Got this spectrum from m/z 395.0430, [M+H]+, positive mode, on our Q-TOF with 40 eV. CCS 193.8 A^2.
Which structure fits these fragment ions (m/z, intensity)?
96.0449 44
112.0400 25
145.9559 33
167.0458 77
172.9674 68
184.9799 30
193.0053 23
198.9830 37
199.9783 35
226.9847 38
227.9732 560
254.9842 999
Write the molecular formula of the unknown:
C15H12Cl2N6O3
Give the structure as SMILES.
O=C1NC(=O)C2CN(C(=O)Nc3cnn(-c4ncc(Cl)cc4Cl)c3)CC12
